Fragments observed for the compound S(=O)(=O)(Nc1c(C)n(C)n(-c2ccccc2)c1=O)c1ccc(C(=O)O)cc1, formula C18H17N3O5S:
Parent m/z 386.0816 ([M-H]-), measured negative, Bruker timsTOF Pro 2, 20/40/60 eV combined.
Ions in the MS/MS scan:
(63.9627,0.04) <O2S->
(76.0322,0.08) <C6H4->
(77.0398,0.14) <C6H5->
(93.0347,0.16) <C6H5O->
(120.0222,0.12)
(121.0296,0.22) <C7H5O2->
(137.0245,0.33)
(139.9942,0.10) <C4H2N3OS->
(141.0018,0.53) <C6H5O2S->
(183.9832,0.02)
(184.9917,1.00) <C7H5O4S->
(371.0598,0.03) <C17H13N3O5S->
(386.0825,0.20) <C18H16N3O5S->
